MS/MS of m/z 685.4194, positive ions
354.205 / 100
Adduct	[2M+Na]+
Neutral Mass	331.2147
Formula	C20H29NO3
Instrument	Bruker timsTOF Pro 2
Collision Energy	60 eV
Ccs	255.5
